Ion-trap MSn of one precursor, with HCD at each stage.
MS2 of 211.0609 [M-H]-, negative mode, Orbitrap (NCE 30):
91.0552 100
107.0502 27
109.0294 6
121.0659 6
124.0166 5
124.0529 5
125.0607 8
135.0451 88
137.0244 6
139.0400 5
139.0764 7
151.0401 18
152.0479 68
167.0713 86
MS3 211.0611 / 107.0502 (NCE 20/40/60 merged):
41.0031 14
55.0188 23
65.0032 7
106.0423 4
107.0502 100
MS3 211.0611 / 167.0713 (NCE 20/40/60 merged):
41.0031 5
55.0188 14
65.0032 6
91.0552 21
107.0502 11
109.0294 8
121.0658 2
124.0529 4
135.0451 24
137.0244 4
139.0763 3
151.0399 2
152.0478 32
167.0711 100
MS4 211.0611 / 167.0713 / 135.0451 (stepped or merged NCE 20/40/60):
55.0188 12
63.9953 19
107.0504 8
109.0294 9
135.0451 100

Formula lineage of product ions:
C10H11O5-, minus C3H4O4 gives C7H7O-
C10H11O5-, minus CO2 gives C9H11O3-, minus CH4O gives C8H7O2-
Formula: C10H12O5
Class: Pyrans / Pyranones and derivatives
Smiles: C(C)(CC(=O)O)c1cc(OC)cc(=O)o1
